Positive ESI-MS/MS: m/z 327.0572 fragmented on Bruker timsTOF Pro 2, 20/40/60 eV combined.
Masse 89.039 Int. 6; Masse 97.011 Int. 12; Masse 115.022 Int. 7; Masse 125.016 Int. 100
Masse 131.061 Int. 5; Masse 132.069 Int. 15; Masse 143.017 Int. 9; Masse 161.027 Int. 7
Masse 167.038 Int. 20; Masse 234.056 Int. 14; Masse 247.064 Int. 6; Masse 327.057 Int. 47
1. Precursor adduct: [M+H]+
2. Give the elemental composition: C14H15ClN2O3S
3. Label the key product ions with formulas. 167.038 C8H8ClN2+, 132.069 C8H8N2+, 125.016 C7H6Cl+
4. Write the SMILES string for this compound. O=S1(=O)CCCC1Cc1nc(Cc2ccccc2Cl)no1
